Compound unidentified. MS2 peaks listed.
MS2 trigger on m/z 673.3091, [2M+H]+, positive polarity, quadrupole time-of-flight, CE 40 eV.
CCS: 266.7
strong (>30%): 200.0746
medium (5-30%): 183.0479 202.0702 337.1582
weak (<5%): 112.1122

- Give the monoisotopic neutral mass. 336.1508
- Looking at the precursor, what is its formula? C34H49N4O6S2+
- Interpreted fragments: 337.1582 C17H25N2O3S+; 200.0746 C9H14NO2S+; 183.0479 C9H11O2S+
- m/z 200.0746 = C9H14NO2S+
- Write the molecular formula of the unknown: C17H24N2O3S
- RDB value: 7
- Substructures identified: sulfone; urea; benzene ring
- SMILES: O=C(NCCCS(=O)(=O)c1ccccc1)NC1CC2CCC1C2
